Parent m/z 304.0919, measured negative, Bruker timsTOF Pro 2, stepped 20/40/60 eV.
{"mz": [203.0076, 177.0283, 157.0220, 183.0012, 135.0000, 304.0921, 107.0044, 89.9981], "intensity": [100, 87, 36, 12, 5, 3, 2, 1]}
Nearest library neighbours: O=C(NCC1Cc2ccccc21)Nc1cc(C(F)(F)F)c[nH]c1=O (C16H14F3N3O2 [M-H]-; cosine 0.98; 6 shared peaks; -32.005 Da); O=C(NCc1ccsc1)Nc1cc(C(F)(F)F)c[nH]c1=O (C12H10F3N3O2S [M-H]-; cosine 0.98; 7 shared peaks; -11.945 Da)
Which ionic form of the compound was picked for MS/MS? [M-H]-
Neutral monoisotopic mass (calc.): 305.0987
MolecularFormula: C12H14F3N3O3
Interpreted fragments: 203.0076 C7H2F3N2O2-, 177.0283 C6H4F3N2O-, 157.0220 C6H3F2N2O-
What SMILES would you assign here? O=C(Nc1cc(C(F)(F)F)c[nH]c1=O)NC1CCOCC1
